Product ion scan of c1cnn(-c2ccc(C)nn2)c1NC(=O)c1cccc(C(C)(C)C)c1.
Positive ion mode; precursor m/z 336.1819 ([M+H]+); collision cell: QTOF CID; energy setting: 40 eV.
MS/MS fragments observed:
91.055 10
105.071 13
133.102 26 C10H13+
161.097 100 C11H13O+
